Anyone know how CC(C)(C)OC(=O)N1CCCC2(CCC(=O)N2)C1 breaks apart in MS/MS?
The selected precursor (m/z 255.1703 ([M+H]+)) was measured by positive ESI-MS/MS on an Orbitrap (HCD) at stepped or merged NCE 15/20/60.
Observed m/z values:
**major (30-100%)** 199.1077 [C9H15N2O3+]; 96.0803 [C6H10N+]
**moderate (5-30%)** 181.0971 [C9H13N2O2+]; 127.0861 [C6H11N2O+]; 140.0703 [C7H10NO2+]
**minor (0-5%)** 155.1175 [C8H15N2O+]; 57.0696 [C4H9+]
